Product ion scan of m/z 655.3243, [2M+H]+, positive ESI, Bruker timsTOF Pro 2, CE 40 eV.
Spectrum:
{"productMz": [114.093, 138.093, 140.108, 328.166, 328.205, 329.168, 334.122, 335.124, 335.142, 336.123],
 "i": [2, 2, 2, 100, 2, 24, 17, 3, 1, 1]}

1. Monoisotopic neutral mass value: 327.1583
2. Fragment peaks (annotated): 328.166 C18H22N3O3+
3. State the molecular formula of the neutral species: C18H21N3O3
4. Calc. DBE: 10
5. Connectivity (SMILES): O=C(NCC1CN2CCCC2CO1)c1cc(O)nc2ccccc12
